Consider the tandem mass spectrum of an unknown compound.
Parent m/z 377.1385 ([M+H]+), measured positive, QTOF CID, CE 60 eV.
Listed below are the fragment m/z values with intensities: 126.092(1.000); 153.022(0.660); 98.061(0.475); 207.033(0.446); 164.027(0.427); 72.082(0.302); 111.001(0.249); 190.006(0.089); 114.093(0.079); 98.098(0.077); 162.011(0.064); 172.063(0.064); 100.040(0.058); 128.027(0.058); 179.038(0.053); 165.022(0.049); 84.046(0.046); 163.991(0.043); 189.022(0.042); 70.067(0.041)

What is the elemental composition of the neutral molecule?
C18H21ClN4O3
Structure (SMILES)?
O=C(CCc1nc(-c2ccc(Cl)cc2)no1)NCCC(=O)N1CCCC1
